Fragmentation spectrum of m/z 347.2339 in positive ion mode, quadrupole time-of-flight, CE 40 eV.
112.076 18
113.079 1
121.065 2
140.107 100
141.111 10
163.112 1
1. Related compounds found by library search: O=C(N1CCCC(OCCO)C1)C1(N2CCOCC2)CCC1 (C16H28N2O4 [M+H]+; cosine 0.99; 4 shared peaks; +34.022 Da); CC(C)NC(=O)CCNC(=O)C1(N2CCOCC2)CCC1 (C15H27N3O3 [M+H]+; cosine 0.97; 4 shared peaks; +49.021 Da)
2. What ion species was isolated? [M+H]+
3. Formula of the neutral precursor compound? C20H30N2O3
4. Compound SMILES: COc1ccc(C(C)(C)CNC(=O)C2(N3CCOCC3)CCC2)cc1
